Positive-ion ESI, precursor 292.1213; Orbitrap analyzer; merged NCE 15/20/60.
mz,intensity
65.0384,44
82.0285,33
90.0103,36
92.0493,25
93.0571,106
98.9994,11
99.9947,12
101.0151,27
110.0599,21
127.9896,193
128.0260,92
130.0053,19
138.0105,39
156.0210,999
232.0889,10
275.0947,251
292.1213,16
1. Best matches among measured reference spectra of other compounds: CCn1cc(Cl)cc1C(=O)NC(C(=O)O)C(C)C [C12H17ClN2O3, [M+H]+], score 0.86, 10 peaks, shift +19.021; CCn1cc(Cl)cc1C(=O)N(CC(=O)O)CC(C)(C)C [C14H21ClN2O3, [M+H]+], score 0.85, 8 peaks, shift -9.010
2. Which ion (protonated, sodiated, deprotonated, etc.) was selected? [M+H]+
3. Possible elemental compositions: C8H17F4N5S (-0.2 ppm), C15H18ClN3O (+0.6 ppm), C10H15F2N5O3 (-0.9 ppm); 13 CHNOPSFCl formulas within 5 ppm
4. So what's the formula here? C15H18ClN3O
5. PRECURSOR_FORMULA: C15H19ClN3O+
6. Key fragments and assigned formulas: 275.0947 C15H16ClN2O+, 156.0210 C7H7ClNO+, 128.0260 C6H7ClN+, 127.9896 C5H3ClNO+, 93.0571 C6H7N+
7. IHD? 8
8. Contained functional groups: amide, primary amine, benzene ring, aryl chloride
9. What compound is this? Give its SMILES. CCn1cc(Cl)cc1C(=O)NCC(N)c1ccccc1
